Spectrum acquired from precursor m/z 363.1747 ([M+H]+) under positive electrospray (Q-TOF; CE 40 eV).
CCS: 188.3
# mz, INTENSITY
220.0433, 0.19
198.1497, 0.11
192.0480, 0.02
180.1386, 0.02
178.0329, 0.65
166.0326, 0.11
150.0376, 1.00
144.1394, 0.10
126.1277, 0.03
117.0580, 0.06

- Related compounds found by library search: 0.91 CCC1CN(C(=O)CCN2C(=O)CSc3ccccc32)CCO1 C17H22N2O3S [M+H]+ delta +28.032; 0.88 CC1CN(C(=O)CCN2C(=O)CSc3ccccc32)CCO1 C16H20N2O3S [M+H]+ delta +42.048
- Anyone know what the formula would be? C19H26N2O3S
- The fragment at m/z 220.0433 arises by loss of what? C8H17NO
- Substructures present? amide; lactam; alcohol; thioether; benzene ring; piperidine
- In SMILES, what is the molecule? CCC1(CO)CCN(C(=O)CCN2C(=O)CSc3ccccc32)CC1
